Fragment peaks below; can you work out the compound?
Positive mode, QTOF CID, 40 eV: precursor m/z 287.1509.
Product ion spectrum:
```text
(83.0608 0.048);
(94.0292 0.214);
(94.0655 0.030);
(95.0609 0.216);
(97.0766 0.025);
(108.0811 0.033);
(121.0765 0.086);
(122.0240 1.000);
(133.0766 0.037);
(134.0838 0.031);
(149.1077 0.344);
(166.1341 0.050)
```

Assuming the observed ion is [M+H]+, M is 287.1509 - 1.0073 = 286.1436 Da.
Only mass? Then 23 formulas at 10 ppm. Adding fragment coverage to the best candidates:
C12H19FN4O3 -1.7 ppm, 100%
C15H18N4O2 +2.3 ppm, 100%
C12H22N4O2S -9.5 ppm, 100%
Candidate C15H18N4O2 preferred (+2.3 ppm, RDBE 9); candidates such as C12H19FN4O3 achieve the same coverage only with more heteroatom kinds.
Fragment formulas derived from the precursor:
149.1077 C9H13N2+, loss of C6H6N2O2
122.0240 C6H4NO2+, loss of C9H15N3
121.0765 C7H9N2+, loss of C8H10N2O2
95.0609 C5H7N2+, loss of C10H12N2O2
94.0292 C5H4NO+, loss of C10H15N3O
Here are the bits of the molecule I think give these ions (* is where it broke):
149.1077 *CCCCC(*)c1ccnn1C
122.0240 *C(=O)c1ccc[nH]c1=O
121.0765 *CCC(*)c1ccnn1C
95.0609 *C(*)c1ccnn1C
Taken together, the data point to Cn1nccc1C1CCCCN1C(=O)c1ccc[nH]c1=O (C15H18N4O2).
